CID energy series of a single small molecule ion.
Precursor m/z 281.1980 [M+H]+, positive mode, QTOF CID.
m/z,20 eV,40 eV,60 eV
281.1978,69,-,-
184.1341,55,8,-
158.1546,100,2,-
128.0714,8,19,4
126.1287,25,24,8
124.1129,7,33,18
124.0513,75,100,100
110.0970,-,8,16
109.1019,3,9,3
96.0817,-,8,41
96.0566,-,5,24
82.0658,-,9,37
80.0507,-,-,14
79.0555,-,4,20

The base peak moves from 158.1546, C9H20NO+, at the lowest energy to 124.0513, C5H6N3O+, at the highest.
FORMULA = C14H24N4O2
SMILES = N(C(=O)N1CCCC1(CCC)COC)c1ccnn1C
